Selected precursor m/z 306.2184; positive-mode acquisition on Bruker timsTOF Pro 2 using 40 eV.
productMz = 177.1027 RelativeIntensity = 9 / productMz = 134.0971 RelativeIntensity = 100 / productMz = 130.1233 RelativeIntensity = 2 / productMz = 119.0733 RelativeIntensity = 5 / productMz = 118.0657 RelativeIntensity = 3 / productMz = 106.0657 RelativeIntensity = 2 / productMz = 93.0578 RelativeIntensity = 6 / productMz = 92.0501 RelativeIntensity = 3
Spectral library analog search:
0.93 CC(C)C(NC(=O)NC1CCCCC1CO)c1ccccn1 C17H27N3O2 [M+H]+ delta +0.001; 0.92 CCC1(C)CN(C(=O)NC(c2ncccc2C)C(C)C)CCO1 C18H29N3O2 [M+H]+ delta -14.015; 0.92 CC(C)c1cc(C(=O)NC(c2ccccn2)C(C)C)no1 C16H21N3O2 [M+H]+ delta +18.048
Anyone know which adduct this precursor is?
[M+H]+
Enter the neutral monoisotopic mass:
305.2103
Based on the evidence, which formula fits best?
C17H27N3O2
Report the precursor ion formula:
C17H28N3O2+
Fragment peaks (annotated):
177.1027 C10H13N2O+, 134.0971 C9H12N+, 119.0733 C8H9N+, 118.0657 C8H8N+, 93.0578 C6H7N+
Which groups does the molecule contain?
urea, pyridine, morpholine
SMILES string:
CCCC1CN(C(=O)NC(c2ccccn2)C(C)C)CCO1
